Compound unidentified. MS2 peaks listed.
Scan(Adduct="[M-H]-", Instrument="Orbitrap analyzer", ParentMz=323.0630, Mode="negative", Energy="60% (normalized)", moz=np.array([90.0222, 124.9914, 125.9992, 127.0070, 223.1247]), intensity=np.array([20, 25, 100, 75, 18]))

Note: [M-H]- assumed; M = 323.0630 + 1.0073 = 324.0703 Da.
Candidates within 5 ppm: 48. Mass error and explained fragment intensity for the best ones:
C13H11ClF2N6 +0.3 ppm, 93%
C8H17ClN8S2 -1.0 ppm, 93%
C15H17ClN2O2S +1.1 ppm, 100%
C8H8F4N8O2 -1.1 ppm, 93%
C12H18ClFN2O3S -2.4 ppm, 100%
Tied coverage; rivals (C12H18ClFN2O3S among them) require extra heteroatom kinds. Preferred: C15H17ClN2O2S, +1.1 ppm, RDBE 8.
My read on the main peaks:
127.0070 C5H4ClN2-, loss of C10H12O2S
125.9992 C5H3ClN2-, loss of C10H13O2S
124.9914 C5H2ClN2-, loss of C10H14O2S
90.0222 C5H2N2-, loss of C10H14ClO2S
Substructure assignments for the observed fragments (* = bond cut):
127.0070 *Nc1ccc(Cl)cn1
125.9992 *Nc1ccc(Cl)cn1
124.9914 *Nc1ccc(Cl)cn1
90.0222 *Nc1ccc(*)cn1
Confirmed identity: N-(5-chloro-2-pyridinyl)-2,3,5,6-tetramethylbenzenesulfonamide, C15H17ClN2O2S, Cc1cc(C)c(C)c(S(=O)(=O)Nc2ccc(Cl)cn2)c1C
